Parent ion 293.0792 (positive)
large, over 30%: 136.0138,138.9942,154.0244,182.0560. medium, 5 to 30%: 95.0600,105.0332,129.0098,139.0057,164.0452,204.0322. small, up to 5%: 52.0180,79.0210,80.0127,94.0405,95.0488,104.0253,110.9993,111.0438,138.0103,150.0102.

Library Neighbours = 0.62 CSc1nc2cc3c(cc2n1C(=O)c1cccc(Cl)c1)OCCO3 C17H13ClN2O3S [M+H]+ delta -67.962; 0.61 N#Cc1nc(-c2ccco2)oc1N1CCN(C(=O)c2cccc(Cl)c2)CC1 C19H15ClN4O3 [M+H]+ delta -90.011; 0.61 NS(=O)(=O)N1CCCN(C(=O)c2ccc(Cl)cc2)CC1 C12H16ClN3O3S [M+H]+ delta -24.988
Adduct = [M+H]+
Formula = C13H13ClN4O2
Fragments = 164.0452 C7H6N3O2+; 138.9942 C7H4ClO+; 136.0138 C5H2N3O2+
Diagnostic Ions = 105.0332 = benzoyl
Smiles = CCn1cc(NC(=O)c2ccc(Cl)cc2)c(C(N)=O)n1
Instrument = Orbitrap ID-X
Collision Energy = NCE 60
